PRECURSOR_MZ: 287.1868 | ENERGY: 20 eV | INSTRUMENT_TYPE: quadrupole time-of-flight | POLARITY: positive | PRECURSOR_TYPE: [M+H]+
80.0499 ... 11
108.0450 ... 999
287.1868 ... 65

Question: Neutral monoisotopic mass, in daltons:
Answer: 286.1794
Question: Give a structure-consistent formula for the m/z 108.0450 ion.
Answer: C6H6NO+
Question: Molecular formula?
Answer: C16H22N4O
Question: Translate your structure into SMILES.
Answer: CN(C(=O)c1cccn1C)c1cc(C2CCCCC2)[nH]n1
